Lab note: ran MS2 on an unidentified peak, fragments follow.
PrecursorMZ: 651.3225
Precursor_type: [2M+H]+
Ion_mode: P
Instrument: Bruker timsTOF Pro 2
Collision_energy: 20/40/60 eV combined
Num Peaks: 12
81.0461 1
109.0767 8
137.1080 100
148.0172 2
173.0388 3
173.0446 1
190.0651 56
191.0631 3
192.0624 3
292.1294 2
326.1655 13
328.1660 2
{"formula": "C14H23N5O2S", "smiles": "CCC(NS(=O)(=O)c1cn(C(C)C)cn1)c1cnn(CC)c1"}
